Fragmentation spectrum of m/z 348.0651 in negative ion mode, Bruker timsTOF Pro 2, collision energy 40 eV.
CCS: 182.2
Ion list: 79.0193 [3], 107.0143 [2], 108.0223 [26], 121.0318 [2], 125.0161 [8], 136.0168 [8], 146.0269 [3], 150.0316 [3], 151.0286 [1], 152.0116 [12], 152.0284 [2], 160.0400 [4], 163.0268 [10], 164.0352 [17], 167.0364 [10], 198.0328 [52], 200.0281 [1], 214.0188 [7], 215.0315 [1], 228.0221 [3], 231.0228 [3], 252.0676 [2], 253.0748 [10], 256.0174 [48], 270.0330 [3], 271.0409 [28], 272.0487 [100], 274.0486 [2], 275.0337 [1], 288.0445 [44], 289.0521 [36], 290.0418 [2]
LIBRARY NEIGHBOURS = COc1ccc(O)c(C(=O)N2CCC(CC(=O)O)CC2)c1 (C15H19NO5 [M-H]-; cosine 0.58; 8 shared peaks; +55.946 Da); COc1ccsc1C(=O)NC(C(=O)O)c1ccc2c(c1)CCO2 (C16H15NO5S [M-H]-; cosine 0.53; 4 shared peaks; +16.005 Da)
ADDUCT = [M-H]-
FORMULA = C17H16ClNO5
RDBE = 10
NAME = 2-{N-[(4-chlorophenyl)methyl]-1-(2-hydroxy-5-methoxyphenyl)formamido}acetic acid
SMILES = COc1ccc(O)c(C(=O)N(CC(=O)O)Cc2ccc(Cl)cc2)c1
